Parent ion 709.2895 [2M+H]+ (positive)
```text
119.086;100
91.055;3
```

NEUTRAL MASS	354.1402
FORMULA	C20H22N2O2S
DIAGNOSTIC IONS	91.055 = benzyl/tropylium
GROUPS	benzene ring
NAME	3-{[(3,4-dimethylphenyl)methanesulfinyl]methyl}-5-[(2-methylphenyl)methyl]-1,2,4-oxadiazole
SMILES	Cc1ccc(CS(=O)Cc2noc(Cc3ccccc3C)n2)cc1C
INSTRUMENT	Bruker timsTOF Pro 2
COLLISION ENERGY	60 eV
CCS	263.9
